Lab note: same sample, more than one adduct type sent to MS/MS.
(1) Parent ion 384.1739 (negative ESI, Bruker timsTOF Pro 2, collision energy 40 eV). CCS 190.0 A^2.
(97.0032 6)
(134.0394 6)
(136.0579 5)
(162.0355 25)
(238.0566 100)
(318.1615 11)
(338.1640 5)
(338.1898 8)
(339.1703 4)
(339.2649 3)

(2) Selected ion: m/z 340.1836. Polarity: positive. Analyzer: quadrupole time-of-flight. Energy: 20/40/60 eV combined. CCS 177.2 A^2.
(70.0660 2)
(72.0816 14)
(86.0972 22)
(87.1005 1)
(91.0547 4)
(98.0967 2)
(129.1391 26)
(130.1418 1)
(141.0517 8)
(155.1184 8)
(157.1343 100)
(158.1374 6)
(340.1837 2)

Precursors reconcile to 339.1757 from 384.1739 as [M+HCOO]-, 339.1763 from 340.1836 as [M+H]+.
Question: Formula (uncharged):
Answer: C17H23F2N3O2
Question: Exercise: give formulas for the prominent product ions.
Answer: from the [M+HCOO]- precursor, 318.1615 C17H21FN3O2-, 238.0566 C11H8F2N2O2-, 162.0355 C9H5FNO-, 134.0394 C8H5FN-, 97.0032 C3HN2O2-
Question: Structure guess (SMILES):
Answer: CCCN1CCCN(C(=O)NCc2ccc(C(F)F)cc2)CC1=O
